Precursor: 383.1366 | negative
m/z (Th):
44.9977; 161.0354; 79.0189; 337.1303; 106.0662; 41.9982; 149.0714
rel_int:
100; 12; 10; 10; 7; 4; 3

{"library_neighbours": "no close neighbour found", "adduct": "[M+HCOO]-", "formula": "C18H18N4O3", "fragments": "337.1303 C18H17N4O3-, 161.0354 C8H5N2O2-, 149.0714 C8H9N2O-, 106.0662 C7H8N-, 41.9982 CNO-", "neutral_losses": "CH2O2 (formic acid from the adduct) to 337.1303", "diagnostic_ions": "41.9982 = cyanate", "smiles": "Cc1cccc(NC(=O)NCCn2nc(-c3ccco3)ccc2=O)c1", "instrument": "Orbitrap ID-X, MSn scans merged into one pseudo-MS2", "collision_energy": "merged NCE 15/20/40/60"}
